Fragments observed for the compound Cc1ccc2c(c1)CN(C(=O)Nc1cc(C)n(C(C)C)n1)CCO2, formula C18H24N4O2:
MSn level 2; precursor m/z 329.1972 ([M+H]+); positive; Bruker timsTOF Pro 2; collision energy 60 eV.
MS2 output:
above 30% of base peak:
124.051 [C5H6N3O+]
5-30%:
77.039 [C6H5+] 91.055 [C7H7+] 96.057 [C4H6N3+] 119.086 [C9H11+] 121.065 [C8H9O+] 123.067 [C5H7N4+] 167.093 [C7H11N4O+]
below 5%:
81.046 [C4H5N2+] 93.071 [C7H9+] 105.071 [C8H9+] 147.081 [C10H11O+]
CCS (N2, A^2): 181.3
